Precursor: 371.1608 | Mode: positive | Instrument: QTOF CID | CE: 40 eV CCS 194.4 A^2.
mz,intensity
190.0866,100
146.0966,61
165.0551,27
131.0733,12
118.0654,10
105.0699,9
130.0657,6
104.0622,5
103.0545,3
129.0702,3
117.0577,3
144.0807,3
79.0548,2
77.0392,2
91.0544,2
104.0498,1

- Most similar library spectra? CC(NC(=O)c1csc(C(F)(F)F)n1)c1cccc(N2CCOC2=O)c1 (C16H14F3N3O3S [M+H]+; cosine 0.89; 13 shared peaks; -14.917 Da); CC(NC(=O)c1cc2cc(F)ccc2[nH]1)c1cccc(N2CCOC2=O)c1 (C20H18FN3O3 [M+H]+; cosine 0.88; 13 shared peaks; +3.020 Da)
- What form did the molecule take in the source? [M+H]+
- Proposed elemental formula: C20H22N2O5
- Annotated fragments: 190.0866 C11H12NO2+, 165.0551 C9H9O3+, 146.0966 C10H12N+
- Rings/DBs: 11
- Assigned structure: COc1ccc(OC)c(C(=O)NC(C)c2ccc(N3CCOC3=O)cc2)c1
